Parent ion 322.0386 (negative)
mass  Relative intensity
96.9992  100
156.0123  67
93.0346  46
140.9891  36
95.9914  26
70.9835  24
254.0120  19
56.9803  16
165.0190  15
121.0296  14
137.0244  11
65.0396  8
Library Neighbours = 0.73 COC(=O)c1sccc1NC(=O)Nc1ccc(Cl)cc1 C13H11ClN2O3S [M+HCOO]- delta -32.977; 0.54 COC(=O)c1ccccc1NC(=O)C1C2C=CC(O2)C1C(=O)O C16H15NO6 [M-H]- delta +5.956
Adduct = [M-H]-
Candidate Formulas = C9H11ClF5N3O2 (-0.4 ppm), C9H14ClN5O4S (+1.2 ppm), C14H13NO6S (-1.5 ppm); 37 CHNOPSFCl formulas within 5 ppm
Formula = C14H13NO6S
Groups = carboxylic acid, ester, amide, methoxy, thiophene
Smiles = COC(=O)c1sccc1NC(=O)C1C2C=CC(O2)C1C(=O)O
Instrument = Orbitrap ID-X, MSn scans merged into one pseudo-MS2
Collision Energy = stepped or merged NCE 15/20/40/60
